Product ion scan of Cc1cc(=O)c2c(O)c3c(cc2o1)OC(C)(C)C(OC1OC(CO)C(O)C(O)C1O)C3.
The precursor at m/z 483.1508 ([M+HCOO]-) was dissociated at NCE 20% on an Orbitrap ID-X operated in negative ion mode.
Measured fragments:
44.9977	42	CHO2-
59.0132	50	C2H3O2-
71.0132	35	C3H3O2-
85.0290	2	C4H5O2-
87.0081	5	C3H3O3-
89.0238	100	C3H5O3-
95.0131	2	C5H3O2-
101.0238	36	C4H5O3-
113.0237	29	C5H5O3-
119.0342	43	C4H7O4-
131.0342	9	C5H7O4-
143.0341	22	C6H7O4-
149.0446	6	C5H9O5-
161.0446	17	C6H9O5-
179.0552	55	C6H11O6-
257.0808	92	C15H13O4-
437.1446	23	C21H25O10-
